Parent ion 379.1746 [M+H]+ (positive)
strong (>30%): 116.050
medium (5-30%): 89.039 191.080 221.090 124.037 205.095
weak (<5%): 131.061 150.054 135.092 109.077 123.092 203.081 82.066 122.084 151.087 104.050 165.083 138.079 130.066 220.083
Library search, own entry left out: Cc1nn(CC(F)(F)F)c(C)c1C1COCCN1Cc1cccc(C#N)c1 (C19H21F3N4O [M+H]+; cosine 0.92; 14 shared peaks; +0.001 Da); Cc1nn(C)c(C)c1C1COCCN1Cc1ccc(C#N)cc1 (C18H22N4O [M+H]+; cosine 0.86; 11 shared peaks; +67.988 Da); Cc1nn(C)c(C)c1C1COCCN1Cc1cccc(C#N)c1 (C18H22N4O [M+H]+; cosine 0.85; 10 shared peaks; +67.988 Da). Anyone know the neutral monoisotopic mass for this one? 378.1667. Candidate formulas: C14H27FN6OS2 (+0.4 ppm), C16H31ClN4S2 (-1.4 ppm), C19H21F3N4O (+1.5 ppm), C12H28ClFN4O6 (-2.2 ppm); 87 CHNOPSFCl formulas within 10 ppm. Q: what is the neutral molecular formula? C19H21F3N4O. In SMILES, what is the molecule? Cc1nn(CC(F)(F)F)c(C)c1C1COCCN1Cc1ccc(C#N)cc1. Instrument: Bruker timsTOF Pro 2. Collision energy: 60 eV. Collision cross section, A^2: 188.1.
